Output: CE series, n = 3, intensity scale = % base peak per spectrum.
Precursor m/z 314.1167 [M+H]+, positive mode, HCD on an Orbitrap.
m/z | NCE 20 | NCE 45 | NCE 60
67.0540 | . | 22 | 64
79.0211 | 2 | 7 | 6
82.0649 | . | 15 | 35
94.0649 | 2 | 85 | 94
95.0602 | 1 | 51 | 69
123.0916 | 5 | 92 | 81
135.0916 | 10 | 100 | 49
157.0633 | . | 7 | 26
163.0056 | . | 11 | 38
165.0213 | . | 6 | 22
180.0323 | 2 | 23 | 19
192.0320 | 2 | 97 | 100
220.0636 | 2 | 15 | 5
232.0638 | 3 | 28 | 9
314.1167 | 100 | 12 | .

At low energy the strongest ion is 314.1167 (C16H17ClN5+), but at high energy 192.0320 (C9H7ClN3+) outgrows it.
{"fragments": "232.0638 C12H11ClN3+; 220.0636 C11H11ClN3+; 192.0320 C9H7ClN3+; 180.0323 C8H7ClN3+; 165.0213 C8H6ClN2+; 163.0056 C8H4ClN2+; 157.0633 C9H7N3+; 135.0916 C8H11N2+", "formula": "C16H16ClN5", "smiles": "C1C(Cn2ccnc2C)CN1c1ncnc2ccc(Cl)cc12"}
